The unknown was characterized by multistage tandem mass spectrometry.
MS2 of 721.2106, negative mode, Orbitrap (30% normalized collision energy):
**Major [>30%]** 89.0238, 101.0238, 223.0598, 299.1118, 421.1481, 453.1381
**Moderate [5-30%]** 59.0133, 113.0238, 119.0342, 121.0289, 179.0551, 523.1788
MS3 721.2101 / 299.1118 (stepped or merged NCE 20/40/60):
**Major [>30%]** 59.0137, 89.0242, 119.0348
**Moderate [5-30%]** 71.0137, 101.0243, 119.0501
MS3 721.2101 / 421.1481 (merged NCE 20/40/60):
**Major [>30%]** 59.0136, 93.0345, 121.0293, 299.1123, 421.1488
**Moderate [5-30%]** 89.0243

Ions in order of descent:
C31H42ClO17-, minus C17H23ClO10 gives C14H19O7-
1. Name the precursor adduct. [M+Cl]-
2. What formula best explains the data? C31H42O17
3. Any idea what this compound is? Nuezhenide
4. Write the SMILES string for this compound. CC=C1C(OC2OC(CO)C(O)C(O)C2O)OC=C(C(=O)OC)C1CC(=O)OCC1OC(OCCc2ccc(O)cc2)C(O)C(O)C1O
